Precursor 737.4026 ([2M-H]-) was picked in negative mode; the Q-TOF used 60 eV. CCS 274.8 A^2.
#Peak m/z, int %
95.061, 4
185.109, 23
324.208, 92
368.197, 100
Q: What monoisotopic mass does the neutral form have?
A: 369.2052
Q: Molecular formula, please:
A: C21H27N3O3
Q: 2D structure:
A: Cc1cc(C)n(Cc2ccc(C(=O)N3CCCCC3CCC(=O)O)cc2)n1
Q: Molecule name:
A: 3-(1-{4-[(3,5-dimethyl-1H-pyrazol-1-yl)methyl]benzoyl}piperidin-2-yl)propanoic acid
